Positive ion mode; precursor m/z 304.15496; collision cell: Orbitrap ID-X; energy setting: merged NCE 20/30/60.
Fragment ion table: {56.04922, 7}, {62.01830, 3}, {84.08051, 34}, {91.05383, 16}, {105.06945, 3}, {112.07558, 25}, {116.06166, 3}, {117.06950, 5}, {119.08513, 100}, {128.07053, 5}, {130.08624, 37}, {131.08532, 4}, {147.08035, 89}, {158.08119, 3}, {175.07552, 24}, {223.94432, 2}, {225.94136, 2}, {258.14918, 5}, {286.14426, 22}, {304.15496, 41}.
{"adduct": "[M+H]+", "candidate_formulas": "C10H21N7O2S (-0.2 ppm), C12H24F3NO2S (-1.0 ppm), C8H23FN5O4P (+1.7 ppm), C17H21NO4 (+2.1 ppm), C15H26FNS2 (-4.6 ppm); 11 CHNOPSFCl formulas within 5 ppm", "formula": "C17H21NO4", "fragments": "286.14426 C17H20NO3+; 175.07552 C11H11O2+; 147.08035 C10H11O+; 130.08624 C6H12NO2+; 119.08513 C9H11+; 112.07558 C6H10NO+; 91.05383 C7H7+; 84.08051 C5H10N+", "neutral_losses": "H2O (water) to 286.14426", "diagnostic_ions": "91.05383 = benzyl/tropylium; 84.08051 = tetrahydropyridinium (piperidine type)", "smiles": "Cc1cc2c(cc1C)OC(C(=O)N1CCCC(C(=O)O)C1)C2"}
